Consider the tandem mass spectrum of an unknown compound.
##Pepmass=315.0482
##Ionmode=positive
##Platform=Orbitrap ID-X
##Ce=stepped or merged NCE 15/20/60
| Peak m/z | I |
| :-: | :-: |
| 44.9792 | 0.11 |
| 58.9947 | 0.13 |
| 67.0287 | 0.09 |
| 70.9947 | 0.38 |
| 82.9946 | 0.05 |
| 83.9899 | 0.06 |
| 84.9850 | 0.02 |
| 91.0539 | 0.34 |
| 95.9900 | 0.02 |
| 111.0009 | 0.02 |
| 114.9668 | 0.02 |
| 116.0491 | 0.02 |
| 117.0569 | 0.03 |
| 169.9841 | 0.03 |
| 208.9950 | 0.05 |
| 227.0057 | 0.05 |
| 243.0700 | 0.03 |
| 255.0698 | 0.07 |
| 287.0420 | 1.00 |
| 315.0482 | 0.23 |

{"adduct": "[M+H]+", "formula": "C13H10N6S2", "smiles": "Cc1nnsc1-c1nn2c(Cc3ccccc3)nnc2s1"}
